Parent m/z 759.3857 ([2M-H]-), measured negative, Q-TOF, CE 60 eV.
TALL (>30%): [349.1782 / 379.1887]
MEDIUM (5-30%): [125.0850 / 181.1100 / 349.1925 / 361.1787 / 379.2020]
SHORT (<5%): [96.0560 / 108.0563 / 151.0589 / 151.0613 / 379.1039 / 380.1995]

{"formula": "C20H24N6O2", "groups": "amide; benzene ring; pyrazole", "smiles": "Cc1nc(CCNC(=O)C2CCOC2c2ccnn2-c2ccccc2C)n[nH]1"}
